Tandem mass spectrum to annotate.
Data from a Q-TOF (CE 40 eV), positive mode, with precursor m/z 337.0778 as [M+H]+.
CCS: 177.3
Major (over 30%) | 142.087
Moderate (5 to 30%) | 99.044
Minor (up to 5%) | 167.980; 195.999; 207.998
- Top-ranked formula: C16H17ClN2O2S
- Annotated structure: O=C(O)C1CCCN(Cc2nc(-c3cccc(Cl)c3)cs2)C1
